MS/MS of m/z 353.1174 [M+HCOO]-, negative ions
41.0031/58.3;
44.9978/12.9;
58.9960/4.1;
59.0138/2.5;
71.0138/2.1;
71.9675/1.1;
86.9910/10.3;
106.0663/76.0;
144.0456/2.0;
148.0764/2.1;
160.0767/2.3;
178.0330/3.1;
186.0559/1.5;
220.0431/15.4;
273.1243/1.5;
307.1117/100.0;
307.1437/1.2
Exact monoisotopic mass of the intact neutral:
308.1195
Candidate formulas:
C15H20N2O3S (-0.9 ppm), C13H22FO5P (+1.0 ppm), C9H21N6O2PS (+2.5 ppm), C15H18ClFN4 (-3.9 ppm); 21 CHNOPSFCl formulas within 5 ppm
Neutral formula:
C15H20N2O3S
Fragmentation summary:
307.1117 C15H19N2O3S-, 220.0431 C11H10NO2S-, 178.0330 C9H8NOS-, 106.0663 C7H8N-, 86.9910 C3H3OS-, 58.9960 C2H3S-, 41.0031 C2HO-
functional_groups:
amide, thioether, benzene ring, morpholine
Assigned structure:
Cc1ccc(NC(=O)CSCC(=O)N2CCOCC2)cc1
Instrument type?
Orbitrap ID-X, MSn scans merged into one pseudo-MS2
Which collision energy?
NCE 15/20/40/60 merged
